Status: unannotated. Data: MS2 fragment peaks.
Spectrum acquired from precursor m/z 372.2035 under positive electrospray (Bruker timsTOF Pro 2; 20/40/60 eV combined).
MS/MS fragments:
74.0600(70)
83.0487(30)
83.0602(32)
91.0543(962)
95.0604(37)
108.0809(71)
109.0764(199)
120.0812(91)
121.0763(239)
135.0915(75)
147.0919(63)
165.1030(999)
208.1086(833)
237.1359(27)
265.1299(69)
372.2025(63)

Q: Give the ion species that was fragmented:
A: [M+H]+
Q: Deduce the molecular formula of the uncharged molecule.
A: C19H25N5O3
Q: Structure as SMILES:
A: Cn1nccc1C1CC(NC(=O)NCC(=O)NCc2ccccc2)CCO1
Q: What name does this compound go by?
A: N-benzyl-2-({[2-(1-methyl-1H-pyrazol-5-yl)oxan-4-yl]carbamoyl}amino)acetamide
